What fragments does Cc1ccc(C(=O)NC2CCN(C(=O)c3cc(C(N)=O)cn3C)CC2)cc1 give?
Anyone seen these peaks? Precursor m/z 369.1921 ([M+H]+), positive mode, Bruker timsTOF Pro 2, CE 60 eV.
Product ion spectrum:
above 30% of base peak: 91.0546, 108.0445, 119.0493, 151.0516, 163.0508. 5-30%: 78.0328, 80.0476, 81.0547, 82.0295, 82.0660, 95.0148, 106.0285, 107.0372, 120.0075, 123.0545, 133.0403, 134.0239, 136.0391, 217.0933, 352.1577.
Collision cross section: 182.4
